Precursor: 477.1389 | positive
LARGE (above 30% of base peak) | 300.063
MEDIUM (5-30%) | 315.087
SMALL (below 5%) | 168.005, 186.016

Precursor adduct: [M+H]+
What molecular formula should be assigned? C23H24O11
Which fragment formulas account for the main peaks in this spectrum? 315.087 C17H15O6+; 300.063 C16H12O6+
Detected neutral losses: C6H10O5 (an anhydrohexose) to 315.087
Likely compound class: Phenylpropanoids and polyketides > Flavonoids
Which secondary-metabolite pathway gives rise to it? Shikimates and Phenylpropanoids; Flavonoids; Flavones
Identify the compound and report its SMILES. COc1ccc(-c2cc(=O)c3c(O)c(OC)c(OC4OC(CO)C(O)C(O)C4O)cc3o2)cc1
Proper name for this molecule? linaroside
Taxa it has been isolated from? Linaria sessilis, Linaria kokanica, Lantana camara, Linaria kurdica
MS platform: Orbitrap ID-X
Collision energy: 60% (normalized)
